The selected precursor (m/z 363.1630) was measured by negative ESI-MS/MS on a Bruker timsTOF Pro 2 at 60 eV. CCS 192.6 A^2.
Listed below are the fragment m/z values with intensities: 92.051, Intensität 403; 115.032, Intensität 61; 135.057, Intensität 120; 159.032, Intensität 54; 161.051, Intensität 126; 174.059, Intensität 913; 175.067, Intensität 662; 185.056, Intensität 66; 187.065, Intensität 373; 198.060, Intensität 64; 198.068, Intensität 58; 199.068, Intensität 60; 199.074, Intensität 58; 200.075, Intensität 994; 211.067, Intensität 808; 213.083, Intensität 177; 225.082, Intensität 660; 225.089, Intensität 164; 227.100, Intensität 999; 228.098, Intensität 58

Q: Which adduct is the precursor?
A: [M-H]-
Q: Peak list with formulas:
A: 227.100 C14H12FN2-, 225.082 C14H10FN2-, 213.083 C13H10FN2-, 211.067 C13H8FN2-, 200.075 C12H9FN2-, 175.067 C10H8FN2-, 174.059 C10H7FN2-, 92.051 C6H6N-
Q: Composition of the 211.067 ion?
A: C13H8FN2-
Q: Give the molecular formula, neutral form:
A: C21H21FN4O
Q: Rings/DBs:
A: 13
Q: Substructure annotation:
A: amide, benzene ring, pyridine, piperidine, imidazole, aryl fluoride
Q: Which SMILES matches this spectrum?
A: Cc1ccc(C(=O)N2CCCCC2c2ncc(-c3cccc(F)c3)[nH]2)cn1
